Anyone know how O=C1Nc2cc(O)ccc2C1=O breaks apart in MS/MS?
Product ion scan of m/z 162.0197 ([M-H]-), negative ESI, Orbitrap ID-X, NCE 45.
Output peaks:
65.9979 (999), 90.0342 (273), 134.0240 (409), 162.0187 (124)
